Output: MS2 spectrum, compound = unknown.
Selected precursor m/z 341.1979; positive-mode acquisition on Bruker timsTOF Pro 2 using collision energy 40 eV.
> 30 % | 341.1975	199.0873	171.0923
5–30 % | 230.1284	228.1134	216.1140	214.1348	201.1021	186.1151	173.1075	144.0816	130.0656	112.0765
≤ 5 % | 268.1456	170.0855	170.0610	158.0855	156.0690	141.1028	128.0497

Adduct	[M+H]+
Formula	C19H24N4O2
Smiles	CN(C)c1cc(C(=O)N2CC3OCCN(C)C3C2)c2ccccc2n1
